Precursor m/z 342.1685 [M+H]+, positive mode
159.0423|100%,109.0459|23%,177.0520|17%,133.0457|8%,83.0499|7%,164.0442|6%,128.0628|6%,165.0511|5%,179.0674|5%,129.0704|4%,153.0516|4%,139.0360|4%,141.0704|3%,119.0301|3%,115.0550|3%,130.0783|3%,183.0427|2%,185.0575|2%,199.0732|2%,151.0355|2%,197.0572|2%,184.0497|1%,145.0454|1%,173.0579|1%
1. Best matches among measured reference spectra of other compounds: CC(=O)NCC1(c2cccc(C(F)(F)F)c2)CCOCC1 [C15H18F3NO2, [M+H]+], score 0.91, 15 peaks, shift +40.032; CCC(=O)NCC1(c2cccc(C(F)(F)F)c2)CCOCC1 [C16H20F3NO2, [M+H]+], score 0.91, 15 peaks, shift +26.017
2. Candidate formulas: C15H32ClNOS2 (-0.5 ppm), C18H22F3NO2 (+2.8 ppm), C15H26F3NO2S (-7.1 ppm), C15H23N3O6 (+7.4 ppm); 44 CHNOPSFCl formulas within 10 ppm
3. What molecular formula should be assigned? C18H22F3NO2
4. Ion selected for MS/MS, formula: C18H23F3NO2+
5. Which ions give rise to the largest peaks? 165.0511 C10H7F2+; 159.0423 C8H6F3+; 153.0516 C9H7F2+; 83.0499 C5H7O+
6. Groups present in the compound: amide; benzene ring; trifluoromethyl
7. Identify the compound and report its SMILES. CC1CC1C(=O)NC(c1cccc(C(F)(F)F)c1)C1CCOCC1
8. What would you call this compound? 2-methyl-N-[(oxan-4-yl)[3-(trifluoromethyl)phenyl]methyl]cyclopropane-1-carboxamide
9. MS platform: Bruker timsTOF Pro 2
10. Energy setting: 60 eV
11. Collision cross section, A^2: 178.6
